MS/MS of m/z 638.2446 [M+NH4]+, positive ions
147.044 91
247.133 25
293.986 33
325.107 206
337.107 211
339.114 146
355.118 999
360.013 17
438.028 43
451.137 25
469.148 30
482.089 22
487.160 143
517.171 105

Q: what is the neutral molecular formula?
C30H36O14
Formula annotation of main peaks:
517.171 C26H29O11+; 487.160 C25H27O10+; 355.118 C20H19O6+; 337.107 C20H17O5+; 325.107 C19H17O5+
Diagnostic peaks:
147.044 = coumaroyl acylium
Which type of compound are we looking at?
2-arylbenzofuran flavonoids
Which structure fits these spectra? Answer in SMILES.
COc1cc(C2Oc3c(OC)cc(C=CC(=O)OCC4OC(OC(C)(C)C(=O)O)C(O)C(O)C4O)cc3C2CO)ccc1O
Instrument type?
Orbitrap ID-X
Collision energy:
NCE 15
